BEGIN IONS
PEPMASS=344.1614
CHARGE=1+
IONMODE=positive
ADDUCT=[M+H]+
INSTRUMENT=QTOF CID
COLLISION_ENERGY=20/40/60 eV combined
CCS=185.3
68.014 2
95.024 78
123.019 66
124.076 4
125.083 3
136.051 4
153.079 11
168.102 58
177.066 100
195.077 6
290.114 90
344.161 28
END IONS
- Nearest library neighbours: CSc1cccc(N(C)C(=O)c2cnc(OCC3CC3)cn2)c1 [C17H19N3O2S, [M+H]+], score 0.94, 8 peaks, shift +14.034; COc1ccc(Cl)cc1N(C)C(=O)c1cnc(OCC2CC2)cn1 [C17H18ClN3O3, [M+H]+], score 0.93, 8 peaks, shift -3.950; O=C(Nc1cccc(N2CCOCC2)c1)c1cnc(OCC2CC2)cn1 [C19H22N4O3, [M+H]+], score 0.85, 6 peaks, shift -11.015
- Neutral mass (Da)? 343.1532
- Formula: C18H21N3O4
- Translate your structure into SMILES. COc1cc(OC)cc(N(C)C(=O)c2cnc(OCC3CC3)cn2)c1
